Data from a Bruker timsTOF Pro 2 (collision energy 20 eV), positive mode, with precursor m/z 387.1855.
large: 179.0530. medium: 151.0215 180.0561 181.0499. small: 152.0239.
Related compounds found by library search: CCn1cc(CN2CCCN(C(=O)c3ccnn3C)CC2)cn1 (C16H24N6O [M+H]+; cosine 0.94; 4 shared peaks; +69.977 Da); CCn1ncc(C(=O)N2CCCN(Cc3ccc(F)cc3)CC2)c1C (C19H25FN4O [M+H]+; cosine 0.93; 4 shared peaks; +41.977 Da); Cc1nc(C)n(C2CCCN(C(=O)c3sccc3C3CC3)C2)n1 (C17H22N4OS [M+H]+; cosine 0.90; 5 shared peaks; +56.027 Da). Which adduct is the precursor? [M+H]+. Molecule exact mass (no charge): 386.1776. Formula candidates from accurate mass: C11H28FN8O2PS (+1.2 ppm), C20H26N4O2S (+1.5 ppm), C12H30N6O4S2 (+3.2 ppm), C12H31ClN8S2 (-5.0 ppm), C12H25ClF2N8O2 (+6.5 ppm); 90 CHNOPSFCl formulas within 10 ppm. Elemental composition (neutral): C20H26N4O2S. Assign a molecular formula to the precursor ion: C20H27N4O2S+. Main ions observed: 179.0530 C10H11OS+; 151.0215 C8H7OS+. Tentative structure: n1(C)ncc(C2CN(C(=O)c3ccccc3CSCC)CC2C(N)=O)c1C. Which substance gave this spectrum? rac-(3R,4S)-4-(1,5-dimethyl-1H-pyrazol-4-yl)-1-{2-[(ethylsulfanyl)methyl]benzoyl}pyrrolidine-3-carboxamide.
